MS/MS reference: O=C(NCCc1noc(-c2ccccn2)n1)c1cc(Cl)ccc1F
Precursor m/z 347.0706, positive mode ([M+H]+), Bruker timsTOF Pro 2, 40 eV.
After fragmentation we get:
224.0381 4
174.0665 4
173.0816 11
156.9854 100
128.9907 11
106.0290 5
78.0337 21
Collision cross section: 174.3
